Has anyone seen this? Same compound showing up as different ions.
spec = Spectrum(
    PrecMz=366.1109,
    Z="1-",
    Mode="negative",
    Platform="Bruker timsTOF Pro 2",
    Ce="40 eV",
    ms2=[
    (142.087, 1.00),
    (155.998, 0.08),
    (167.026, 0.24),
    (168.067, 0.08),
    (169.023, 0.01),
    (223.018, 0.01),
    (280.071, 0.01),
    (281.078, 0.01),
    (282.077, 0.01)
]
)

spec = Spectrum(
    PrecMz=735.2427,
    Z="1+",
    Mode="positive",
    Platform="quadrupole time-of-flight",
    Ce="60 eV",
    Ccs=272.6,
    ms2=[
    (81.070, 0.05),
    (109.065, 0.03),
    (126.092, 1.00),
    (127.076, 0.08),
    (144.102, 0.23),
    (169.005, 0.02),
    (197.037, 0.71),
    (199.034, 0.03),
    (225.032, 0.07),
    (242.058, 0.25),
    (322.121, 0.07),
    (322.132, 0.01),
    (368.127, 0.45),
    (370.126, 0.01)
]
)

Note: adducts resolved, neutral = 367.1182 from 366.1109 as [M-H]-, 367.1177 from 735.2427 as [2M+H]+.
FORMULA	C18H22ClNO5
FRAGMENTS	from the [2M+H]+ precursor, 242.058 C11H13ClNO3+; 197.037 C10H10ClO2+; 144.102 C7H14NO2+; 127.076 C7H11O2+; 126.092 C7H12NO+
SMILES	O1CCCOc2c(Cl)cc(CC(=O)NC3CCC(C(=O)O)CC3)cc21
NAME	4-[2-(9-chloro-3,4-dihydro-2H-1,5-benzodioxepin-7-yl)acetamido]cyclohexane-1-carboxylic acid
